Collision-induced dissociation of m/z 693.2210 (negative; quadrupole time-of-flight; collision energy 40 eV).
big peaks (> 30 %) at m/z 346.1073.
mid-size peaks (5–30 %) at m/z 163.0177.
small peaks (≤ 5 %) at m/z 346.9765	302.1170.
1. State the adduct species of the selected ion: [2M-H]-
2. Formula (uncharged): C16H17F4NO3
3. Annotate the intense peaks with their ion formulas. 346.1073 C16H16F4NO3-, 163.0177 C7H3F4-
4. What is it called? 2-{1-[4-fluoro-2-(trifluoromethyl)benzoyl]azepan-4-yl}acetic acid
5. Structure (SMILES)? O=C(O)CC1CCCN(C(=O)c2ccc(F)cc2C(F)(F)F)CC1
